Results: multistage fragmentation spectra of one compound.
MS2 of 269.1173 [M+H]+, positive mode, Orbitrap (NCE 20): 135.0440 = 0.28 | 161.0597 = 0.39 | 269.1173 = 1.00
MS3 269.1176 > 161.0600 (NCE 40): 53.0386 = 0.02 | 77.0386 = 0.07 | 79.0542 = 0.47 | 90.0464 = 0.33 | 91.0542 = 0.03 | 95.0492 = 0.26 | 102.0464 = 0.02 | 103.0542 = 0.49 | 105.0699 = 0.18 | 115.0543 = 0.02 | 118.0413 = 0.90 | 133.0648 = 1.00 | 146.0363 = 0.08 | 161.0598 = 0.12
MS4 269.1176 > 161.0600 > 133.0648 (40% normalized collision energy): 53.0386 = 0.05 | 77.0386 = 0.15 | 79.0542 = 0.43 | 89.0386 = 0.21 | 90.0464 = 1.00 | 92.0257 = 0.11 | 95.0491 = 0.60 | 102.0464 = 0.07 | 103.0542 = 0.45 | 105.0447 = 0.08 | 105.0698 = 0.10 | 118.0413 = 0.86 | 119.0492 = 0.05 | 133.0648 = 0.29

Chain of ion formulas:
C17H17O3+ -(C7H8O)-> C10H9O2+ -(CO)-> C9H9O+
{"formula": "C17H16O3", "class": "Linear 1,3-diarylpropanoids / Chalcones and dihydrochalcones", "smiles": "COc1ccc(C=CC(=O)c2ccc(OC)cc2)cc1", "name": "4,4'-Dimethoxychalcone"}
